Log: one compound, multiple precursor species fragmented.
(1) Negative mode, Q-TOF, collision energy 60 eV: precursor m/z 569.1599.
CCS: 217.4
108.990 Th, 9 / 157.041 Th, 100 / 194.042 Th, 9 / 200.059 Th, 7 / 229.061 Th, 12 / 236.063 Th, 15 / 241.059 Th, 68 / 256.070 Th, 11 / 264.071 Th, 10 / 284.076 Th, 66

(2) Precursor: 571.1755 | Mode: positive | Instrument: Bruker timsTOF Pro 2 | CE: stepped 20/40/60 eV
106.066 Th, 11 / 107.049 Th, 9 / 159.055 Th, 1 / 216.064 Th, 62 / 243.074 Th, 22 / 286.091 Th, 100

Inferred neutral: 285.0836 from 569.1599 as [2M-H]-; 285.0841 from 571.1755 as [2M+H]+
Formula	C11H10F3N5O
Fragments	from the [2M+H]+ precursor, 286.091 C11H11F3N5O+, 106.066 C7H8N+
Name	3,3,3-trifluoro-N-{4-[(1H-1,2,3,4-tetrazol-5-yl)methyl]phenyl}propanamide
Smiles	O=C(CC(F)(F)F)Nc1ccc(Cc2nnn[nH]2)cc1
